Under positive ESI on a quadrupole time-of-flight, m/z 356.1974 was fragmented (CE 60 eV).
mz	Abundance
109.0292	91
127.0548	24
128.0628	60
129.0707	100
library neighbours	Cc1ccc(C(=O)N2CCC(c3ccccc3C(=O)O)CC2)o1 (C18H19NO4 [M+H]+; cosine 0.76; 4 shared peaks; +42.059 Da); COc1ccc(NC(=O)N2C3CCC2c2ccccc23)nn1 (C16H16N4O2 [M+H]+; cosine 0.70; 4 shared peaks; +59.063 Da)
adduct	[M+H]+
neutral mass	355.1896
formula	C20H25N3O3
fragments	129.0707 C10H9+; 128.0628 C10H8+; 127.0548 C10H7+; 109.0292 C6H5O2+
smiles	Cc1occc1C(=O)NCC(=O)NCC1(N(C)C)Cc2ccccc2C1
